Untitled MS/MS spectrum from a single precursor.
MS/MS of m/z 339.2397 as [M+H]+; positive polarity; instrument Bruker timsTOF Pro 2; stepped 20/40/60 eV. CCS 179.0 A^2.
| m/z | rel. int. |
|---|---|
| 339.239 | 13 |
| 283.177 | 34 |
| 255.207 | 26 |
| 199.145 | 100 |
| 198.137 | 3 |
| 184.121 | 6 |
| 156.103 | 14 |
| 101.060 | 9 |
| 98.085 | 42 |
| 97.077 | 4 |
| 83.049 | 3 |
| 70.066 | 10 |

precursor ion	C17H31N4O3+
neutral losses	C4H8 (butene) to 283.177
formula	C17H30N4O3
rdbe	5
smiles	Cc1noc(C2CN(CCCCC(=O)OC(C)(C)C)CCN2C)n1
